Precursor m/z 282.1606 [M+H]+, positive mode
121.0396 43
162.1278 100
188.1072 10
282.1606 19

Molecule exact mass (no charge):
281.1528
Which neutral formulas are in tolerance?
C17H19N3O (+1.8 ppm), C14H20FN3O2 (-2.2 ppm), C15H24NO2P (-4.1 ppm), C7H20FN9S (-4.7 ppm), C16H24ClNO (-4.7 ppm); 8 CHNOPSFCl formulas within 5 ppm
Give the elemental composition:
C17H19N3O
Annotate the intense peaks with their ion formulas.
188.1072 C12H14NO+, 162.1278 C11H16N+, 121.0396 C6H5N2O+
Sum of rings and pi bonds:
10
Suggested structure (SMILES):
O=C(Nc1ccncc1)N1CCCCC1c1ccccc1
Instrument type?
Orbitrap ID-X
Energy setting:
20% (normalized)
